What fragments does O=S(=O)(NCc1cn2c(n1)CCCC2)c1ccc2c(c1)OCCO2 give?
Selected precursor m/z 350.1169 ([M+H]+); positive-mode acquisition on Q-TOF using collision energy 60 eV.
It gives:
80.049:3 91.054:2[C7H7+] 93.057:2 94.053:8[C5H6N2+] 107.061:8[C6H7N2+] 108.081:5 118.065:5[C8H8N+] 119.063:2 120.069:10[C7H8N2+] 133.076:2[C8H9N2+] 135.092:100[C8H11N2+]
CCS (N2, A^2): 185.3
